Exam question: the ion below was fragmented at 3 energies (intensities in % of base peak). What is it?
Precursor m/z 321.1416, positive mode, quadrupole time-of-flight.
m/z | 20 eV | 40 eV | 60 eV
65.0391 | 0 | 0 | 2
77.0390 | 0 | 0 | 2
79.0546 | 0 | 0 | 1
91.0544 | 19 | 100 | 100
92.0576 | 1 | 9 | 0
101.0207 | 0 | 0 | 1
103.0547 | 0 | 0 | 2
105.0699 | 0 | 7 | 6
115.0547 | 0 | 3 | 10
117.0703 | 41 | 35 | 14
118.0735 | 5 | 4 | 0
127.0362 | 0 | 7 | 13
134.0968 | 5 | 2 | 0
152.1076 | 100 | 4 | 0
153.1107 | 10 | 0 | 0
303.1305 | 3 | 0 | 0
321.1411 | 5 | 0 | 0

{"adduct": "[M+H]+", "fragments": "127.0362 C7H5F2+; 117.0703 C9H9+; 91.0544 C7H7+", "formula": "C17H18F2N2O2", "smiles": "O=C(NCc1cc(F)ccc1F)NC(CO)Cc1ccccc1", "name": "1-[(2,5-difluorophenyl)methyl]-3-[(2S)-1-hydroxy-3-phenylpropan-2-yl]urea"}
